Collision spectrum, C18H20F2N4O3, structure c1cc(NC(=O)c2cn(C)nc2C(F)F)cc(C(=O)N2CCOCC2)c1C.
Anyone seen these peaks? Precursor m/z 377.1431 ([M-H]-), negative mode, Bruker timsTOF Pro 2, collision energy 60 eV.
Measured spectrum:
91.0309 = 100; 111.0367 = 16; 131.0430 = 8; 150.0553 = 3
